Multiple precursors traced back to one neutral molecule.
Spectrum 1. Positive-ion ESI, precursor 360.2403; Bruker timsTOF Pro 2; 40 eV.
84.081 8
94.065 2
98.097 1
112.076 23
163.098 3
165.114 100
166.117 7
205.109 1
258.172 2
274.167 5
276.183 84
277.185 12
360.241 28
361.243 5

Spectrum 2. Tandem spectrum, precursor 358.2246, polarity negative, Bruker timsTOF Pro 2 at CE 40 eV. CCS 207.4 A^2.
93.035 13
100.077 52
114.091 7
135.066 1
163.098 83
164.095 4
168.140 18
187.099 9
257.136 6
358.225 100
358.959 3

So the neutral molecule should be 359.2330 from 360.2403 as [M+H]+, 359.2319 from 358.2246 as [M-H]-.
Question: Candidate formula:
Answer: C19H29N5O2
Question: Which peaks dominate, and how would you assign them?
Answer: from the [M-H]- precursor, 187.099 C10H11N4-, 168.140 C10H18NO-, 163.098 C8H11N4-, 100.077 C5H10NO-, 93.035 C6H5O-
Question: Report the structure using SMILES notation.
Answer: CC(C)(C)C(=O)N1CCC(C(=O)Nc2cncnc2N2CCCC2)CC1
